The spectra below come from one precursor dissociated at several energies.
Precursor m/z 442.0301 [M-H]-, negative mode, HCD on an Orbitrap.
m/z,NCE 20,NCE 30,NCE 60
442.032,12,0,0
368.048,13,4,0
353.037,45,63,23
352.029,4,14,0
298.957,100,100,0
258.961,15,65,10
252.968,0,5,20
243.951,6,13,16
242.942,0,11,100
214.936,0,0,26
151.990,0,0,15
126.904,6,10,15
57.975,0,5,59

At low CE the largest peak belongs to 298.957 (C10H5Cl2N4OS-); by high CE, 242.942 (C8H3Cl2N3S-) is largest.
- Neutral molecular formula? C20H15Cl2N5OS
- Annotation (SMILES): Nn1c(SCC(=O)Nc2ccc3ccccc3c2)nnc1-c1ccc(Cl)c(Cl)c1
